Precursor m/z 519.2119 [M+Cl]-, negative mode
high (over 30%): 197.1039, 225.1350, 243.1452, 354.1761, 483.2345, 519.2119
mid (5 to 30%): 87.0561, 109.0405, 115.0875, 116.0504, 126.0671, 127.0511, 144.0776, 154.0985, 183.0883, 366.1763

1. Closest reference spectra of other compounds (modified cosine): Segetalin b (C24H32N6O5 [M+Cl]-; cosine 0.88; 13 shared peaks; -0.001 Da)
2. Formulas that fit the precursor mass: C27H37ClN4S (-0.5 ppm), C25H39ClFN2O2P (+0.7 ppm), C24H32N6O5 (-1.9 ppm), C20H36N8O2S2 (+4.6 ppm); 101 CHNOPSFCl formulas within 5 ppm
3. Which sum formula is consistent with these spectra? C24H32N6O5
4. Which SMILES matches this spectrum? C1(=O)NC(C)C(=O)NC(C(C)C)C(=O)NCC(=O)NC(C)C(=O)NC1Cc1c[nH]c2ccccc12
5. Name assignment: 9-(1H-indol-3-ylmethyl)-6,12-dimethyl-3-propan-2-yl-1,4,7,10,13-pentazacyclopentadecane-2,5,8,11,14-pentone
6. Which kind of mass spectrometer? Orbitrap ID-X
7. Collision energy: NCE 20/30/60 merged
